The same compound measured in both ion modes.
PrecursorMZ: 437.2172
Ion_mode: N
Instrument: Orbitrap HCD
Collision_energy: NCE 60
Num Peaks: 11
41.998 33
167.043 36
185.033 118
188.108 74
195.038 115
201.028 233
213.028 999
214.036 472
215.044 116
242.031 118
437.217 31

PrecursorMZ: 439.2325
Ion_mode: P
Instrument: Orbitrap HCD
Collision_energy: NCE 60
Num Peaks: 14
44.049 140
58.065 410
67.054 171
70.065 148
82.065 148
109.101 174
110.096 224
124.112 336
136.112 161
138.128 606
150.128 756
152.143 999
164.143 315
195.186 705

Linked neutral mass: 438.2245 from 437.2172 as [M-H]-; 438.2252 from 439.2325 as [M+H]+
{"formula": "C22H29F3N4O2", "fragments": "from the [M+H]+ precursor, 195.186 C12H23N2+, 152.143 C10H18N+, 150.128 C10H16N+, 138.128 C9H16N+, 58.065 C3H8N+", "smiles": "CC(C(=O)N1CC(=O)Nc2cc(C(F)(F)F)ccc21)N1CCCC2(CCN(C)CC2)C1"}
